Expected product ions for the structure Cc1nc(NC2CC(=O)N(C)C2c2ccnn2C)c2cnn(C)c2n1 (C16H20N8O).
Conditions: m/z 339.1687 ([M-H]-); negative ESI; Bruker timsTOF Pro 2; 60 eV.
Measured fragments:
(162.079,100) = C7H8N5-;(121.052,99);(147.055,58) = C8H7N2O-;(106.028,53);(132.032,44)
(90.010,15);(145.052,12) = C7H5N4-;(118.042,10) = C6H4N3-
